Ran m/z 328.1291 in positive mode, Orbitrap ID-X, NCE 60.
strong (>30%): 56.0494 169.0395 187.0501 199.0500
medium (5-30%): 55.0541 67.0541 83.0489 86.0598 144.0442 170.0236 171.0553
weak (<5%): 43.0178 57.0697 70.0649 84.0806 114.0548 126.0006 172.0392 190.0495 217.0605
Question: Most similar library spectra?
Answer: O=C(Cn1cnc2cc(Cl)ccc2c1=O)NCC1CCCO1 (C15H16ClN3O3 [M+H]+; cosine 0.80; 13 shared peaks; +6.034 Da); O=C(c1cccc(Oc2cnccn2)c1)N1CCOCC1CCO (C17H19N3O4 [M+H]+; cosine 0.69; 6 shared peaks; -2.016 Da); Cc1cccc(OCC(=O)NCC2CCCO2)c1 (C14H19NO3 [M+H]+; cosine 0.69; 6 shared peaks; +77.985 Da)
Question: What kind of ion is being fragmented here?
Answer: [M+H]+
Question: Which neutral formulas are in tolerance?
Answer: C17H17N3O4 (-0.3 ppm), C11H23Cl2N5O2 (-3.2 ppm), C18H18FN3S (+3.9 ppm); 24 CHNOPSFCl formulas within 5 ppm
Question: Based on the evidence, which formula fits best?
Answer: C17H17N3O4
Question: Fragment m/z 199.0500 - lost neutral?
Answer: C6H11NO2
Question: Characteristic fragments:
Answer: 57.0697 = butyl cation
Question: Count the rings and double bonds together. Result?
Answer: 11
Question: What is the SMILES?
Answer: C1COCCC1NC(=O)Cn1cnc2c(oc3ccccc32)c1=O
